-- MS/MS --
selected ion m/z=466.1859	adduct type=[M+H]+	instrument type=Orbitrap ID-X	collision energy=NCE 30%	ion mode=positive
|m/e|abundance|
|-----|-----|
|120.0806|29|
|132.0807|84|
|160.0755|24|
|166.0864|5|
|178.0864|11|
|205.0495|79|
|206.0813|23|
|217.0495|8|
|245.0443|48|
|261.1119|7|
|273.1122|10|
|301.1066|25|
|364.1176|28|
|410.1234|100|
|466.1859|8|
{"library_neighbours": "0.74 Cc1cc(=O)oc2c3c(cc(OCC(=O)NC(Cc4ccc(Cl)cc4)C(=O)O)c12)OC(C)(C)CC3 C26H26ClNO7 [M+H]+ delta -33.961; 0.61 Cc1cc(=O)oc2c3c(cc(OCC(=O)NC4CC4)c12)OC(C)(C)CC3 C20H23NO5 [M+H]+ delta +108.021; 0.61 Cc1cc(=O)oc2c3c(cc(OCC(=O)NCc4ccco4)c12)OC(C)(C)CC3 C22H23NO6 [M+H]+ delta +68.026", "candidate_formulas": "C18H28F5NO7 (+0.1 ppm), C26H27NO7 (-0.3 ppm), C21H34Cl2FN3OS (+0.6 ppm), C18H32Cl2F3N3O3 (+2.9 ppm), C13H32ClN7O7S (+3.0 ppm); 112 CHNOPSFCl formulas within 5 ppm", "formula": "C26H27NO7", "fragments": "410.1234 C22H20NO7+; 245.0443 C13H9O5+; 205.0495 C11H9O4+; 132.0807 C9H10N+; 120.0806 C8H10N+", "class": "Organic acids and derivatives > Carboxylic acids and derivatives", "smiles": "Cc1cc(=O)oc2c3c(cc(OCC(=O)NC(Cc4ccccc4)C(=O)O)c12)OC(C)(C)CC3"}
